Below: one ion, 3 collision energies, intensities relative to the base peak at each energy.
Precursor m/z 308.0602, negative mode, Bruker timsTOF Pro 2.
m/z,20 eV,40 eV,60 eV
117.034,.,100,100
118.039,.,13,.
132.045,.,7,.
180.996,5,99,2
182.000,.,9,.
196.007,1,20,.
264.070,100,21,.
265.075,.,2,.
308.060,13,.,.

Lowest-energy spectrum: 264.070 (C13H14NO3S-) on top. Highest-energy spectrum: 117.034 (C8H5O-) on top.
{"adduct": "[M-H]-", "fragments": "264.070 C13H14NO3S-; 196.007 C8H6NO3S-; 180.996 C8H5O3S-; 117.034 C8H5O-", "formula": "C14H15NO5S", "smiles": "CC1CN(S(=O)(=O)c2cccc3ccoc23)CC1C(=O)O"}
